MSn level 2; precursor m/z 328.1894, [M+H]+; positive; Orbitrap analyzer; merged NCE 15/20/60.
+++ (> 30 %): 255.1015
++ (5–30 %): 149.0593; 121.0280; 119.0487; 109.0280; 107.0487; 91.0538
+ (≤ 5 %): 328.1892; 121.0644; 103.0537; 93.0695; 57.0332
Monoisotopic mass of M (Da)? 327.1834
Annotate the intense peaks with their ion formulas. 255.1015 C16H15O3+; 149.0593 C9H9O2+; 121.0280 C7H5O2+; 119.0487 C8H7O+; 109.0280 C6H5O2+; 107.0487 C7H7O+; 91.0538 C7H7+
Any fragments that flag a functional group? 107.0487 = hydroxybenzyl; 91.0538 = benzyl/tropylium
From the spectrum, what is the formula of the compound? C20H25NO3
Number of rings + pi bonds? 9
Top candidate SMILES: CC(C)(C)NCc1ccc(OCC2COc3ccccc3O2)cc1
Any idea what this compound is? N-(tert-butyl)-N-[4-(2,3-dihydro-1,4-benzodioxin-2-ylmethoxy)benzyl]amine
